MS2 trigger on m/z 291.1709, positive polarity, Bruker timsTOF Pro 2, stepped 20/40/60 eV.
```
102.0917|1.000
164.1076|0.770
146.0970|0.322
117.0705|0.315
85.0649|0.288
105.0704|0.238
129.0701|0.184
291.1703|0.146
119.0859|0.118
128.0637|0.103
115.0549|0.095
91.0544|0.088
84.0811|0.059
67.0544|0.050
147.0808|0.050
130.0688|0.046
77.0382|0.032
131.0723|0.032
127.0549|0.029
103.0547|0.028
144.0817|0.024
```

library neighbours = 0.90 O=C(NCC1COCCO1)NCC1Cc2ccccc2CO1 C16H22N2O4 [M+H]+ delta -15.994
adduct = [M+H]+
candidate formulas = C16H22N2O3 (+2.0 ppm), C14H24F2N2S (+2.7 ppm), C16H25ClF2 (+8.1 ppm); 14 CHNOPSFCl formulas within 10 ppm
formula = C16H22N2O3
diagnostic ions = 91.0544 = benzyl/tropylium
smiles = O=C(NCC1CCCO1)NCC1Cc2ccccc2CO1
